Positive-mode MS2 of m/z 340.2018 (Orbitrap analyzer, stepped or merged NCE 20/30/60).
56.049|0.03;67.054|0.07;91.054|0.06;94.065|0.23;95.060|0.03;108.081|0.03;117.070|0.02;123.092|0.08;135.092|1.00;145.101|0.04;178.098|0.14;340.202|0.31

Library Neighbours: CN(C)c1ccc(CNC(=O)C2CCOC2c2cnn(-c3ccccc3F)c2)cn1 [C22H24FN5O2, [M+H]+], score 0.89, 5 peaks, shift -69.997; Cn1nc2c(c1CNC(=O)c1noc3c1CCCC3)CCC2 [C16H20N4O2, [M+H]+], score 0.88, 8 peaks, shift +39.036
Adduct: [M+H]+
Candidate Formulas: C20H25N3O2 (-0.5 ppm), C12H29N5O4S (+1.5 ppm), C15H28F3N3S (-3.2 ppm), C14H31Cl2N5 (-3.3 ppm); 13 CHNOPSFCl formulas within 5 ppm
Formula: C20H25N3O2
Fragments: 178.098 C9H12N3O+; 135.092 C8H11N2+; 94.065 C6H8N+
Groups: amide, benzene ring, pyrazole
Smiles: Cn1nc(C2CC2)cc1CNC(=O)C1CCCOC1c1ccccc1
